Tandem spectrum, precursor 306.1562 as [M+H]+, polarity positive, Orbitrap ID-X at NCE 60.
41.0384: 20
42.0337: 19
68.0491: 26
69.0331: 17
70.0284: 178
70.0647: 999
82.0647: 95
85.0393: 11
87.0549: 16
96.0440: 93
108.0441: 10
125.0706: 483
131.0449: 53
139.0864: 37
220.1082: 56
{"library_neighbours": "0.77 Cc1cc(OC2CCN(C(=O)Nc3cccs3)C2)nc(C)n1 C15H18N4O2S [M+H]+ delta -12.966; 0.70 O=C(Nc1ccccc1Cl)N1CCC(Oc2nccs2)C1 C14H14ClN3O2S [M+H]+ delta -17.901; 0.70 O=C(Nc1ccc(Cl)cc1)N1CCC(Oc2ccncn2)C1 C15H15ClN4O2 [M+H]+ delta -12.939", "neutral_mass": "305.1488", "formula": "C14H19N5O3", "rdbe": "8", "smiles": "Cc1cc(C)nc(OC2CCN(C(=O)N3CCNC3=O)C2)n1"}
